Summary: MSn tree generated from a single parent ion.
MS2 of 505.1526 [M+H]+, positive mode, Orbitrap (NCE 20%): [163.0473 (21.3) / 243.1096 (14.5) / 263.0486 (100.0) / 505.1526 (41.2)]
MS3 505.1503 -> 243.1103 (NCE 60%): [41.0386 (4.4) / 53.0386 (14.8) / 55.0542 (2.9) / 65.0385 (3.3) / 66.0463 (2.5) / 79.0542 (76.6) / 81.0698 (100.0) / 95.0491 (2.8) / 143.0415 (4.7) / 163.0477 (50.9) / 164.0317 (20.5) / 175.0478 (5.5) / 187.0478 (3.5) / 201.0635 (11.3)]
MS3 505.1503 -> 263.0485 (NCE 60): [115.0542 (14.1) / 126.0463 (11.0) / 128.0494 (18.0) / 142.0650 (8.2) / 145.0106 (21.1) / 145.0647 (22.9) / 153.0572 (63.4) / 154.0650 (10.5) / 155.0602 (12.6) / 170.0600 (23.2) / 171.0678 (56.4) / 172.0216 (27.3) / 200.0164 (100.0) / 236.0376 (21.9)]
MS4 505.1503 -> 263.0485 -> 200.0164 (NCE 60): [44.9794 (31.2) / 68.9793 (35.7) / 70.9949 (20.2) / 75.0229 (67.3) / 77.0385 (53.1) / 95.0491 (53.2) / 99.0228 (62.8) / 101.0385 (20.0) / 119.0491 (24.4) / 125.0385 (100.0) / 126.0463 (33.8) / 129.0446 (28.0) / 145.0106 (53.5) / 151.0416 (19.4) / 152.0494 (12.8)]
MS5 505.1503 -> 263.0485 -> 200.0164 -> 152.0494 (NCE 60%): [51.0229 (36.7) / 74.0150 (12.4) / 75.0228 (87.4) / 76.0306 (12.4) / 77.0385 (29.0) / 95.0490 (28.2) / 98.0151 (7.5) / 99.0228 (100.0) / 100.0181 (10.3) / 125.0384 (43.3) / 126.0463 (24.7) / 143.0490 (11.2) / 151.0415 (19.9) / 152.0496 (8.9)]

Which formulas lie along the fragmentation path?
C24H24F3N4O3S+ -(C12H10N2O3S)-> C12H14F3N2+
C24H24F3N4O3S+ -(C12H13F3N2)-> C12H11N2O3S+ -(CH5NO2)-> C11H6NOS+ -(OS)-> C11H6N+
formula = C24H23F3N4O3S
smiles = NC(=O)c1cc(-c2ccc(S(=O)(=O)C3CCC(Nc4ccc(C(F)(F)F)cn4)CC3)cc2)ccn1
name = CCR6 inhibitor 1
